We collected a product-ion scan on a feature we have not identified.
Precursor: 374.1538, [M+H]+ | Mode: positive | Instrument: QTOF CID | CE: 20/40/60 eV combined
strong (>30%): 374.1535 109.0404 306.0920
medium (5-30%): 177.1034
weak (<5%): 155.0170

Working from [M+H]+: M = 374.1538 - 1.0073 = 373.1465 Da.
Only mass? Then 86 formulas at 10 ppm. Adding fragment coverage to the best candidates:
C12H23N9OS2 -0.5 ppm, 100%
C19H23N3O3S +1.4 ppm, 100%
C11H19N9O6 +1.9 ppm, 100%
Fragment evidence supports C19H23N3O3S and C11H19N9O6 equally; accepted formula C19H23N3O3S at +1.4 ppm with RDBE 10.
Proposed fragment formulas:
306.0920 C14H16N3O3S+, loss of C5H8
177.1034 C10H13N2O+, loss of C9H11NO2S
109.0404 C5H5N2O+, loss of C14H19NO2S
Observed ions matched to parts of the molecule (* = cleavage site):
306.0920 *n1ncc(C(=O)N2CCS(=O)(=O)c3ccccc3C2)c1C
177.1034 *C(=O)c1cnn(C2CCCC2)c1C
109.0404 *C(=O)c1cnn(*)c1C
Verdict: N1(C(=O)c2cnn(C3CCCC3)c2C)CCS(=O)(=O)c2ccccc2C1 (formula C19H23N3O3S).
